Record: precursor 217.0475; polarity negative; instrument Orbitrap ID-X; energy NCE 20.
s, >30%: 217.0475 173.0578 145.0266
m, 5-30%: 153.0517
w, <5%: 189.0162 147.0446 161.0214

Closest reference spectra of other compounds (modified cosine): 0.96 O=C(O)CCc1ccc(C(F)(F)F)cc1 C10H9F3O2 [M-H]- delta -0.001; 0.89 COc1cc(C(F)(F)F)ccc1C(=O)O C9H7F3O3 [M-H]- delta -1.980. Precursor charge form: [M-H]-. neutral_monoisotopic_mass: 218.0555. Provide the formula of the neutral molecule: C10H9F3O2. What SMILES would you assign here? c1(C(F)(F)F)cccc(CCC(=O)O)c1.
